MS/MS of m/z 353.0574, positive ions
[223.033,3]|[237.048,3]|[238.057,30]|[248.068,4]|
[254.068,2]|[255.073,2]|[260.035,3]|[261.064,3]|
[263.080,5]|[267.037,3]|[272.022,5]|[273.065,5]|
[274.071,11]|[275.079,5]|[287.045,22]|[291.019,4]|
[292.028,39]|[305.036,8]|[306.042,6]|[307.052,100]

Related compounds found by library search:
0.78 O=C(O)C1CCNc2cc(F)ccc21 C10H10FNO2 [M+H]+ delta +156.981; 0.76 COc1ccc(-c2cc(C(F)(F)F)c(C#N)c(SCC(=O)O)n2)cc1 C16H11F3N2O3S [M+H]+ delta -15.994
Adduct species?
[M+H]+
neutral_monoisotopic_mass:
352.0493
What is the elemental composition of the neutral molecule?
C16H11F3N2O2S
Which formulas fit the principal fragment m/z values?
307.052 C15H10F3N2S+; 306.042 C15H10F2NO2S+; 305.036 C15H8F3N2S+; 292.028 C14H7F3N2S+; 287.045 C15H9F2N2S+
What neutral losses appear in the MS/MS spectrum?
CH2O2 (formic acid (or H2O + CO)) to 307.052
What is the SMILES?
Cc1ccc(-c2cc(C(F)(F)F)c(C#N)c(SCC(=O)O)n2)cc1
Which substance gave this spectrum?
2-{[3-cyano-6-(4-methylphenyl)-4-(trifluoromethyl)pyridin-2-yl]sulfanyl}acetic acid
Instrument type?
Bruker timsTOF Pro 2
Collision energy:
40 eV
Collision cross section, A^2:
176.0
